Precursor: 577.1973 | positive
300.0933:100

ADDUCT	[2M+Na]+
NEUTRAL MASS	277.1038
FORMULA	C11H14F3N3O2
INSTRUMENT	Bruker timsTOF Pro 2
COLLISION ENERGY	20 eV
CCS	231.3
